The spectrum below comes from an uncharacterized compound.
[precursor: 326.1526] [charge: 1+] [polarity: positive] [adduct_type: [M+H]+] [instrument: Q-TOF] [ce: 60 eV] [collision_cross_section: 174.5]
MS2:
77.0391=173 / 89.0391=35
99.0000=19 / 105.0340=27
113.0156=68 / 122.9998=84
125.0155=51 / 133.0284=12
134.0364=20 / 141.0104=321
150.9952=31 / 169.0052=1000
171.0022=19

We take [M+H]+, so the intact neutral weighs 326.1526 - 1.0073 = 325.1453 Da.
Taking C17H24ClNO3 from the 37 candidates at 10 ppm (+2.6 ppm error, RDBE 6).
Breaking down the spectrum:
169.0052 C8H6ClO2+, loss of C9H19NO
141.0104 C7H6ClO+, loss of C10H19NO2
122.9998 C7H4Cl+, loss of C10H21NO3
113.0156 C6H6Cl+, loss of C11H19NO3
77.0391 C6H5+, loss of C11H20ClNO3; phenyl
Fragment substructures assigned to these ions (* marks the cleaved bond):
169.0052 *Cc1cc(C(=O)O)ccc1Cl
141.0104 *C(=O)c1ccc(Cl)c(*)c1
122.9998 *Cc1cc(*)ccc1Cl
113.0156 *c1ccc(Cl)c(*)c1
The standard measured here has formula C17H24ClNO3 and structure CCCOC1CCCN(Cc2cc(C(=O)O)ccc2Cl)CC1.
